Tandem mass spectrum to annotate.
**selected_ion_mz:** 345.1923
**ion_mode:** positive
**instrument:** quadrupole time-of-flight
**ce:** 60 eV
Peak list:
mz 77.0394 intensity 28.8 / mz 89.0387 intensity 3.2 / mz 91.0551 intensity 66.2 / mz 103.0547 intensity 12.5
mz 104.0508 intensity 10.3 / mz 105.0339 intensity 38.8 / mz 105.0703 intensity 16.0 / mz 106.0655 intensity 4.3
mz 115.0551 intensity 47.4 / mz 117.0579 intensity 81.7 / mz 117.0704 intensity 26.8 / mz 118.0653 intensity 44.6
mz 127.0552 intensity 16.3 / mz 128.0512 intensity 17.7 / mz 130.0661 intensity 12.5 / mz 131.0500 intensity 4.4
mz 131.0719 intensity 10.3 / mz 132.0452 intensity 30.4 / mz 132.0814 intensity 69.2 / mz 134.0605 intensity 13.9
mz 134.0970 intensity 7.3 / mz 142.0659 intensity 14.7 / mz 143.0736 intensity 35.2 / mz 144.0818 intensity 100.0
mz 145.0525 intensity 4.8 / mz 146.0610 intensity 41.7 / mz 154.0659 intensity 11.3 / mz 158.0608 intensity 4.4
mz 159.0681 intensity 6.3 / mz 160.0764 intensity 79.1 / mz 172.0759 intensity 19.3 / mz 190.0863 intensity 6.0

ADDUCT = [M+H]+
FORMULA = C18H24N4O3
SMILES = CN1C(=O)NC2CN(C(=O)c3ccccc3N3CCOCC3)CCC21
NAME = (3aR,7aS)-1-methyl-5-[2-(morpholin-4-yl)benzoyl]-octahydro-1H-imidazo[4,5-c]pyridin-2-one
